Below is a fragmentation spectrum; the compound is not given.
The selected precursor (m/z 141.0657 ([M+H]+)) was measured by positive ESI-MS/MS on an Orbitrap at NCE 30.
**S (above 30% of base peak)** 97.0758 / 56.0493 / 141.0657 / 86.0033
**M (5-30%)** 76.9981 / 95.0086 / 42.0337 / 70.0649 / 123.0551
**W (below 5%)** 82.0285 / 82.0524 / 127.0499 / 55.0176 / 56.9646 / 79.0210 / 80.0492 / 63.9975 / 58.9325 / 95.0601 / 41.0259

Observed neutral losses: H2O (water) to 123.0551, CO2 (carbon dioxide) to 97.0758. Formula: C6H8N2O2. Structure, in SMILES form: Cc1cc(C(=O)O)n(C)n1.
